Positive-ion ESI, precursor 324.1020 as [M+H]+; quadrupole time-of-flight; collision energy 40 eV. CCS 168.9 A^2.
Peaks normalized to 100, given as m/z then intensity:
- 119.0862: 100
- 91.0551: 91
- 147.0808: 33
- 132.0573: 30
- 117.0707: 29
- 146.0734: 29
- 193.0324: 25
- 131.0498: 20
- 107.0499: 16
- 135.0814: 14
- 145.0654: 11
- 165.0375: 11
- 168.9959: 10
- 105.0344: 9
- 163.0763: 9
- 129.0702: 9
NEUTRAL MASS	323.0940
PRECURSOR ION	C14H18N3O4S+
FRAGMENTS	193.0324 C10H9O2S+; 147.0808 C10H11O+; 135.0814 C9H11O+; 131.0498 C9H7O+; 119.0862 C9H11+; 117.0707 C9H9+; 107.0499 C7H7O+; 91.0551 C7H7+
DIAGNOSTIC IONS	91.0551 = benzyl/tropylium
FORMULA	C14H17N3O4S
RDBE	8
GROUPS	aniline nitrogen, sulfonamide, benzene ring
SMILES	CCc1nc(NS(=O)(=O)c2cccc3c2OC(C)(C)C3)no1
